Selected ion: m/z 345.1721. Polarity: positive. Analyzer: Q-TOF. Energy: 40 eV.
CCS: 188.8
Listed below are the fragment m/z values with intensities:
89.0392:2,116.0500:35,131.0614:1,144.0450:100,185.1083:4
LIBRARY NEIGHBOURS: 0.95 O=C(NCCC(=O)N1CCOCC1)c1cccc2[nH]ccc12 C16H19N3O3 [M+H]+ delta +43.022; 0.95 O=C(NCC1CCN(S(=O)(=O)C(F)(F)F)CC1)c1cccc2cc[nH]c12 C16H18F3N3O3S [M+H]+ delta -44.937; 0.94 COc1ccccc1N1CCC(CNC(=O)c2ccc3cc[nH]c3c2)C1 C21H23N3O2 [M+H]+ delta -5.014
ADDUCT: [M+H]+
CANDIDATE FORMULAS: C21H20N4O (+3.2 ppm), C13H24N6O3S (+5.1 ppm), C11H26FN4O5P (+6.8 ppm), C16H20F4N4 (+7.0 ppm), C15H25ClN4O3 (+9.6 ppm); 51 CHNOPSFCl formulas within 10 ppm
FORMULA: C21H20N4O
SMILES: N#Cc1ccc(N2CCC(NC(=O)c3cccc4cc[nH]c34)CC2)cc1
